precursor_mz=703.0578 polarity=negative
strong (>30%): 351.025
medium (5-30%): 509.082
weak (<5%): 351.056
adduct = [2M-H]-
neutral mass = 352.0318
formula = C12H17ClN2O4S2
instrument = Bruker timsTOF Pro 2
collision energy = 20 eV
ccs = 239.6
